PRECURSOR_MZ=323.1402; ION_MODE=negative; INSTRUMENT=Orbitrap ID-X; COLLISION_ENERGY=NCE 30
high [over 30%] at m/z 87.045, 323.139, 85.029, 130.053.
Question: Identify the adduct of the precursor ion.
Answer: [M-H]-
Question: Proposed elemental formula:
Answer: C19H20N2O3
Question: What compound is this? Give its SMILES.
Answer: CC(C)(OCc1nn(Cc2ccccc2)c2ccccc12)C(=O)O
Question: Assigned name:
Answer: Bindarit
